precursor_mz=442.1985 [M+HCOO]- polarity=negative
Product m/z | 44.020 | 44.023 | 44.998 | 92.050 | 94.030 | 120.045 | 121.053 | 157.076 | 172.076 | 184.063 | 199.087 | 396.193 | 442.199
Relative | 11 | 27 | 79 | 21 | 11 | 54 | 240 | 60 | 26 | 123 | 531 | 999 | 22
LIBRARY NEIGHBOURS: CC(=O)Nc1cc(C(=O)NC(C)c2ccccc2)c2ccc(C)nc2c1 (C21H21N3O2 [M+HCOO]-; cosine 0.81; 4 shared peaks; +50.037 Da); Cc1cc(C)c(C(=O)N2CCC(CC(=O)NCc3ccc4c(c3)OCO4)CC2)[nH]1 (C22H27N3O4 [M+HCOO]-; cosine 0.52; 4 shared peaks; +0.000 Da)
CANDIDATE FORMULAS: C22H27N3O4 (+0.4 ppm), C17H28ClN7O2 (+2.5 ppm), C23H28FN3S (+3.8 ppm); 35 CHNOPSFCl formulas within 5 ppm
FORMULA: C22H27N3O4
FRAGMENTS: 396.193 C22H26N3O4-, 199.087 C12H11N2O-, 157.076 C10H9N2-, 121.053 C7H7NO-, 120.045 C7H6NO-
NEUTRAL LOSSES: CH2O2 (formic acid from the adduct) to 396.193
SMILES: c1c(Oc2ccncc2)ccc(NC(=O)NCC23CCC(CO)(CC2)OC3)c1C
INSTRUMENT: Orbitrap ID-X
COLLISION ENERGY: merged NCE 15/20/60
